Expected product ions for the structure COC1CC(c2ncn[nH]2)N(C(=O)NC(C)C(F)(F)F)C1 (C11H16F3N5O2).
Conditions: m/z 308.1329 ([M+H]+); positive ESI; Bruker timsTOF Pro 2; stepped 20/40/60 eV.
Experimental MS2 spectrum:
68.050 (150) C4H6N+,
70.029 (30) C3H4NO+,
70.040 (226) C2H4N3+,
74.060 (30) C3H8NO+,
78.034 (45) C5H4N+,
96.056 (543) C4H6N3+,
100.040 (113) C4H6NO2+,
100.076 (139) C5H10NO+,
120.056 (195),
137.083 (135) C6H9N4+,
169.109 (1000) C7H13N4O+,
195.088 (242) C8H11N4O2+,
308.133 (62) C11H17F3N5O2+
